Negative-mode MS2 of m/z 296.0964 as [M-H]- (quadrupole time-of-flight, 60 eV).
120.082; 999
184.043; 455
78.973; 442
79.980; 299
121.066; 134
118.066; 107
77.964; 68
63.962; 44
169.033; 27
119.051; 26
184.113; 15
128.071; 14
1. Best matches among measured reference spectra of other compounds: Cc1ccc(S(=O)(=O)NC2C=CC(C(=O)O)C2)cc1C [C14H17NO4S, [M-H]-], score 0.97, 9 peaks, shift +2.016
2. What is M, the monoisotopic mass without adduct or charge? 297.1035
3. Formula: C14H19NO4S
4. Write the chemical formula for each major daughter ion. 184.043 C8H10NO2S-, 79.980 H2NO2S-, 78.973 HNO2S-, 77.964 NO2S-, 63.962 O2S-
5. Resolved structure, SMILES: c1(C)ccc(S(=O)(=O)NC2CCC(C(=O)O)C2)cc1C
